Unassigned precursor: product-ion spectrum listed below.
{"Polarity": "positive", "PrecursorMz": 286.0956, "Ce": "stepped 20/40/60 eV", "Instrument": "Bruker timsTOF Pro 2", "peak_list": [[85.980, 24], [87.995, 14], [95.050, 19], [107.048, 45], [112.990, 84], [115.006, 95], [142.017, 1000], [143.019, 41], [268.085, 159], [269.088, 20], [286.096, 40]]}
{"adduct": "[M+H]+", "precursor_ion": "C12H17ClN3O3+", "fragments": "268.085 C12H15ClN3O2+; 142.017 C5H5ClN3+; 115.006 C4H4ClN2+; 112.990 C4H2ClN2+; 107.048 C7H7O+", "neutral_losses": "H2O (water) to 268.085", "formula": "C12H16ClN3O3", "rdbe": "6", "smiles": "c1nc(NCC(C(=O)O)C2CCOCC2)ncc1Cl"}
